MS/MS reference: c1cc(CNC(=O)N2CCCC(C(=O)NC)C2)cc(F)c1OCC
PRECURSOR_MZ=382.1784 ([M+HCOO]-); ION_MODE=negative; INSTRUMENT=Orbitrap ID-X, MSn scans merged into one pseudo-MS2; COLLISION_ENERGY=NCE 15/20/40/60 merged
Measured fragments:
strong (>30%): 44.9976 141.1027 [C7H13N2O-] 336.1722 [C17H23FN3O3-]
medium (5-30%): 72.0451 [C3H6NO-]
weak (<5%): 382.1779
